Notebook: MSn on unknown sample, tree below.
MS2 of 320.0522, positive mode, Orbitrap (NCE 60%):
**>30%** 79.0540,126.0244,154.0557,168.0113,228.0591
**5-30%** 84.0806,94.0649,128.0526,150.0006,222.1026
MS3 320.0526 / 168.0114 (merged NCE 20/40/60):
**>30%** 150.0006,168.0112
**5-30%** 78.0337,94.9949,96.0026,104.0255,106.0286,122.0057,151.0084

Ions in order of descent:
C14H14N3O2S2+, minus C7H8N2S gives C7H6NO2S+
Q: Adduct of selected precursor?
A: [M+H]+
Q: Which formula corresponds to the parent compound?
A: C14H13N3O2S2
Q: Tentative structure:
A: O=S1(=O)N=C(Nc2nc3c(s2)CCCC3)c2ccccc21
